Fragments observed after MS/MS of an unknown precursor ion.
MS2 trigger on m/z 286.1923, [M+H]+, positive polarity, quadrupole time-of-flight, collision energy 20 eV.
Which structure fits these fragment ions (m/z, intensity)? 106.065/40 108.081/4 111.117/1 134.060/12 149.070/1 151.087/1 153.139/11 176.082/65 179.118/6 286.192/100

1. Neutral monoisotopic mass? 285.1841
2. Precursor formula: C17H24N3O+
3. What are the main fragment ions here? 176.082 C9H10N3O+, 134.060 C8H8NO+, 106.065 C7H8N+
4. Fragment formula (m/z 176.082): C9H10N3O+
5. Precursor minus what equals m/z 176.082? C8H14
6. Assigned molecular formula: C17H23N3O
7. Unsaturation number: 8
8. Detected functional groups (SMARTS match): pyridine
9. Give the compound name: 3-{1-[3-(3,5-dimethylcyclohexyl)-1,2,4-oxadiazol-5-yl]ethyl}pyridine
10. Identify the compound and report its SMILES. CC1CC(C)CC(c2noc(C(C)c3cccnc3)n2)C1
